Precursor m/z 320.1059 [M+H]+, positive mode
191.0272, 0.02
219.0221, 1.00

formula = C15H17N3O3S
smiles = c1ccoc1-c1ccc(SCC(=O)NCC2CCCO2)nn1
instrument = Orbitrap ID-X
collision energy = 20% (normalized)
